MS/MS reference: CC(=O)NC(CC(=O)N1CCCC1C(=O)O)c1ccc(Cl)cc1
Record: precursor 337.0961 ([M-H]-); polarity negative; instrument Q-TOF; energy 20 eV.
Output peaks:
m/z 114.0563 intensiteit 0.541
m/z 138.0554 intensiteit 0.050
m/z 156.0657 intensiteit 0.070
m/z 165.0109 intensiteit 0.026
m/z 181.0058 intensiteit 0.022
m/z 206.0743 intensiteit 0.223
m/z 222.0332 intensiteit 0.022
m/z 278.0596 intensiteit 0.545
m/z 337.0959 intensiteit 1.000
Ion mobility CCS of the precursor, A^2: 178.9
